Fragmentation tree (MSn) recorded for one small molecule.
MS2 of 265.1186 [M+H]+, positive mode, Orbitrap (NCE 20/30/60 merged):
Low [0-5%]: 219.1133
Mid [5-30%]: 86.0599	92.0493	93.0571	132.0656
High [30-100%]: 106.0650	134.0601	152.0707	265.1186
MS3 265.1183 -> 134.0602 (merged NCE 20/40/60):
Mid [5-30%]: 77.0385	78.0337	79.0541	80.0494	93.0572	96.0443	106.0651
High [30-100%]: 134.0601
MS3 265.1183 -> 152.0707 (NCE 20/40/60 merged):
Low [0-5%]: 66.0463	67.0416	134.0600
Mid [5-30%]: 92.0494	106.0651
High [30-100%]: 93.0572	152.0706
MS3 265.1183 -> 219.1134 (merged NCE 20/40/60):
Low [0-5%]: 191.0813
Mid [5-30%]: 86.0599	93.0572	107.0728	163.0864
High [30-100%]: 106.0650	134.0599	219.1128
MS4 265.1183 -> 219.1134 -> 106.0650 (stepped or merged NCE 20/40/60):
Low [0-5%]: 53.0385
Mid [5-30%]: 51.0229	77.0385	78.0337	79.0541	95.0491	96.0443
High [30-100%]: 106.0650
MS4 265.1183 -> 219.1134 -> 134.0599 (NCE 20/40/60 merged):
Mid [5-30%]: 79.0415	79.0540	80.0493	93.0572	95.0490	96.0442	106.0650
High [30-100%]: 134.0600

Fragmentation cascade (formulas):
C13H17N2O4+ -(C5H9NO3)-> C8H8NO+
C13H17N2O4+ -(C5H7NO2)-> C8H10NO2+
C13H17N2O4+ -(CH2O2)-> C12H15N2O2+ -(C5H7NO2)-> C7H8N+
C13H17N2O4+ -(CH2O2)-> C12H15N2O2+ -(C4H7NO)-> C8H8NO+
Formula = C13H16N2O4
Smiles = c1ncccc1CCC(=O)N1CCOCC1C(=O)O
